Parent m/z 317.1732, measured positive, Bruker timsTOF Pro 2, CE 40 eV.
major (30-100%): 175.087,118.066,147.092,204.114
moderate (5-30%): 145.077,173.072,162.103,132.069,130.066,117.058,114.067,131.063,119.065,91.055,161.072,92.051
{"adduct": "[M+H]+", "precursor_ion": "C15H21N6O2+", "formula": "C15H20N6O2", "groups": "lactam; secondary amine; aniline nitrogen; pyridine", "smiles": "CN(C)c1noc(CNC2CC(=O)N(C)C2c2cccnc2)n1"}
